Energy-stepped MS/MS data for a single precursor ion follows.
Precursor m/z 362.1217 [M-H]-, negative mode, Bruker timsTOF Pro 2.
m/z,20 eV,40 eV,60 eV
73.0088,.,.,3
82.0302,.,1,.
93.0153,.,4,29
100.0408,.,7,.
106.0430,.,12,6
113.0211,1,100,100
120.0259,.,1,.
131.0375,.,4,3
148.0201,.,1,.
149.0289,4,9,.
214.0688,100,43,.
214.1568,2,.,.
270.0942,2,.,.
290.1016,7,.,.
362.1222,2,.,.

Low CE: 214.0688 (C10H10F2NO2-) most intense. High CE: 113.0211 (C6H3F2-) most intense.
Q: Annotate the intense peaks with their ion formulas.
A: 214.0688 C10H10F2NO2-, 113.0211 C6H3F2-, 106.0430 C7H6O-
Q: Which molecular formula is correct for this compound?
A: C19H19F2NO4
Q: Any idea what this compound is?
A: 3-{N-[(2,3-difluorophenyl)methyl]-2-(4-methoxyphenyl)acetamido}propanoic acid
Q: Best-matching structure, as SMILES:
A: COc1ccc(CC(=O)N(CCC(=O)O)Cc2cccc(F)c2F)cc1
